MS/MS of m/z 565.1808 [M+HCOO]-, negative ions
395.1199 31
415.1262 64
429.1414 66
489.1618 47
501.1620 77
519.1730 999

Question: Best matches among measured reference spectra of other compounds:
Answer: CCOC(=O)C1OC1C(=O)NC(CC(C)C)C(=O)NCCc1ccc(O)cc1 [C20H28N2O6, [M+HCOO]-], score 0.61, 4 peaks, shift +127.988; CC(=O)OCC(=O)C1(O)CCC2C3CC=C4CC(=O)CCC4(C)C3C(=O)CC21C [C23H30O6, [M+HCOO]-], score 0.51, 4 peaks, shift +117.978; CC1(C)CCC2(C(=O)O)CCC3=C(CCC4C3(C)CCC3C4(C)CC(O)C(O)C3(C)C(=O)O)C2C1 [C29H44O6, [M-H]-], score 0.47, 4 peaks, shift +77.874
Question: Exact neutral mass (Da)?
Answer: 520.1821
Question: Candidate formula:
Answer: C26H27F3N2O6
Question: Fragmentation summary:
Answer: 519.1730 C26H26F3N2O6-; 501.1620 C26H24F3N2O5-
Question: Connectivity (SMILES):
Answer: CC(C)(CO)c1cc2cc(NC(=O)C3(c4ccc5c(c4)OC(F)(F)O5)CC3)c(F)cc2n1CC(O)CO
Question: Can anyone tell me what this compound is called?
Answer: Tezacaftor
Question: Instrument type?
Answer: Orbitrap ID-X
Question: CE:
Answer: NCE 20
